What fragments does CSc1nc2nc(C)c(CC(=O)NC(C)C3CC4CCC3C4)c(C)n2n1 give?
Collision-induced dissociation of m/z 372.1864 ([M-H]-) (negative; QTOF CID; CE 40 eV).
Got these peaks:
# peak_mz height annotation
207.0712 999 C9H11N4S-
192.0475 877
191.0400 22 C8H7N4S-
161.0827 185 C8H9N4-
160.0754 400
159.0674 59 C8H7N4-
119.0614 23
CCS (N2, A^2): 191.6
